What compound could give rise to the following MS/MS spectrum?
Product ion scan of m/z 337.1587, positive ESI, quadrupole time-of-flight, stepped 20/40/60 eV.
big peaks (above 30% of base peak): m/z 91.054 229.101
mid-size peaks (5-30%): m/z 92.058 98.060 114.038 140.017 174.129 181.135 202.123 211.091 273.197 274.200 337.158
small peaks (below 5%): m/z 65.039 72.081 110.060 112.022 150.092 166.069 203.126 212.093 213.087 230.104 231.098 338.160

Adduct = [M+H]+
Neutral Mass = 336.1508
Precursor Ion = C17H25N2O3S+
Fragments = 229.101 C10H17N2O2S+; 211.091 C10H15N2OS+; 181.135 C10H17N2O+; 140.017 C6H6NOS+; 114.038 C5H8NS+; 98.060 C5H8NO+; 91.054 C7H7+; 72.081 C4H10N+
Formula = C17H24N2O3S
Groups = amide, sulfonamide, benzene ring, piperidine, pyrrolidine
Smiles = O=C(C1CCCN(S(=O)(=O)Cc2ccccc2)C1)N1CCCC1
